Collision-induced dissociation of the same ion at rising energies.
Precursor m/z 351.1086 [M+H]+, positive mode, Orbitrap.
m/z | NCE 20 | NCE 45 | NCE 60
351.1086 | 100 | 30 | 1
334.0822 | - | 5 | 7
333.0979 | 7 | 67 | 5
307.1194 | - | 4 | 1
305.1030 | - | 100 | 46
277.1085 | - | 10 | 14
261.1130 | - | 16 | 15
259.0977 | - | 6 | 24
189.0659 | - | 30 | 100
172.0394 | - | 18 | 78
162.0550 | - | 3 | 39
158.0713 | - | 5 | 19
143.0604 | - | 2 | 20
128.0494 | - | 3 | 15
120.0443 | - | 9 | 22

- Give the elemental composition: C18H14N4O4
- Top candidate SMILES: O=C(O)c1ccc(Nc2ccnc(Nc3cccc(C(=O)O)c3)n2)cc1
